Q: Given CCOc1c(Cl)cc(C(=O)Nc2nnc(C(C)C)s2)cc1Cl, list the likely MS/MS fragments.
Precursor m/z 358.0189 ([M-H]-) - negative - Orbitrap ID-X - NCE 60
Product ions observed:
m/z 259.920;0.02 256.988;0.25 232.910;0.02 227.949;1.00 218.907;0.06 200.938;0.03[C7HCl2NO2-] 192.980;0.06 185.951;0.03[C7H2Cl2NO-] 184.943;0.35[C7HCl2NO-] 171.055;0.02 156.948;0.02[C6HCl2N-] 141.036;0.16 57.975;0.09 41.998;0.03[CNO-]
